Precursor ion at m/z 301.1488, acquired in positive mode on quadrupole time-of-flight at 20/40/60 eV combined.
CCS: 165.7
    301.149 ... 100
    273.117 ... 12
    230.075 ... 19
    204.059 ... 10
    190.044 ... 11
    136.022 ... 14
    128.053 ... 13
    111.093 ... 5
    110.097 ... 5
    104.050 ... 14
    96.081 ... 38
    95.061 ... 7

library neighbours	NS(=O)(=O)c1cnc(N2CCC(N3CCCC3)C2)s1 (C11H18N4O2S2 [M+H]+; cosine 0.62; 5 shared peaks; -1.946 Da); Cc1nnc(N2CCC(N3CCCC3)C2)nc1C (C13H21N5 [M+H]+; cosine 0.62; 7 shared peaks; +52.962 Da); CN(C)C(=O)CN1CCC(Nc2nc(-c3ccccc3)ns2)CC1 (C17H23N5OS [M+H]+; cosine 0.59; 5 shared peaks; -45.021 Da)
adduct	[M+H]+
formula	C16H20N4S
fragments	273.117 C14H17N4S+, 230.075 C12H12N3S+, 204.059 C10H10N3S+, 190.044 C9H8N3S+, 96.081 C6H10N+
groups	tertiary amine, benzene ring, pyrrolidine
smiles	c1ccc(-c2nsc(N3CCC(N4CCCC4)C3)n2)cc1
